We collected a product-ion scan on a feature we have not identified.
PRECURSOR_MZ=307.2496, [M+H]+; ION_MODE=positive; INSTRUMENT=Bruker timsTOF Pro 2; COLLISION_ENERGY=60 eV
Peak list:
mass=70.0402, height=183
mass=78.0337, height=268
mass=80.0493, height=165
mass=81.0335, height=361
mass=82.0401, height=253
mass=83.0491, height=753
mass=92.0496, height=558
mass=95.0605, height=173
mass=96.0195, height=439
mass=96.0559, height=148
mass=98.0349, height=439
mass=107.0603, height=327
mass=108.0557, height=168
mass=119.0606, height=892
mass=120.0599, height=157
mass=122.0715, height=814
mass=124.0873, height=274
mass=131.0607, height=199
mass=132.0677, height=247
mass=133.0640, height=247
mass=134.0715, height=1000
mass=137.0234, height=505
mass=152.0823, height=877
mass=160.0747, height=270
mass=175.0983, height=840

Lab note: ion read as [M+H]+, so M = 307.2496 - 1.0073 = 306.2423 Da.
Mass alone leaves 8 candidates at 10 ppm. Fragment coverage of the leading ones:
C17H30N4O +1.2 ppm, 81%
C15H35N2O2P -4.2 ppm, 18%
C16H35ClN2O -4.8 ppm, 8%
C10H27FN10 +6.2 ppm, 22%
C17H35FOS +10.0 ppm, 3%
Taking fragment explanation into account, C17H30N4O ranks highest (+1.2 ppm; RDBE 5).
Proposed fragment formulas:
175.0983 C9H11N4+, loss of C8H20O
152.0823 C7H10N3O+, loss of C10H21N
134.0715 C7H8N3+, loss of C10H23NO
122.0715 C6H8N3+, loss of C11H23NO
119.0606 C7H7N2+, loss of C10H24N2O
Cleaved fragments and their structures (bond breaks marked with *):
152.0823 *CC1CCOC1c1ncn[nH]1
Result: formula C17H30N4O, SMILES CC(C)C1CCC(CNCC2CCOC2c2ncn[nH]2)CC1
